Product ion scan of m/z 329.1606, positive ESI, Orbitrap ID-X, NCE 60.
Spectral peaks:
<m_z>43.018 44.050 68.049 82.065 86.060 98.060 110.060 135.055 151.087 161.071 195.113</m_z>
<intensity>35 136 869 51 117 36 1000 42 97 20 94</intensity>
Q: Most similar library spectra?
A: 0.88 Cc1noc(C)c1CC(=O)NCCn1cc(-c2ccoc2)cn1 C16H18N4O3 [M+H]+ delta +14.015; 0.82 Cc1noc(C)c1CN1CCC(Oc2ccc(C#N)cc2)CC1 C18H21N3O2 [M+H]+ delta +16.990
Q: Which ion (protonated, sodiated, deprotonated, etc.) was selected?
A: [M+H]+
Q: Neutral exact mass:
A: 328.1535
Q: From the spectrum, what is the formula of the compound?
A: C17H20N4O3
Q: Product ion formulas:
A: 110.060 C6H8NO+, 68.049 C4H6N+, 44.050 C2H6N+
Q: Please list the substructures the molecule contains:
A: amide, furan, pyrazole
Q: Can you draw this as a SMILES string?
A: c1coc(-c2cnn(CCNC(=O)CCc3c(C)noc3C)c2)c1
